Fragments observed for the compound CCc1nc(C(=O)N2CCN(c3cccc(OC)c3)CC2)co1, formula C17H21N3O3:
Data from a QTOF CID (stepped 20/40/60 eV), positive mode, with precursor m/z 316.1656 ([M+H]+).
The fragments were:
**s >30%** 124.0400, 167.0824, 273.1242, 316.1664
**m 5-30%** 96.0448, 123.0555, 150.0922, 189.0793, 193.0982
**w <5%** 135.0682, 174.0555, 176.1076
Ion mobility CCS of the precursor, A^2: 180.5
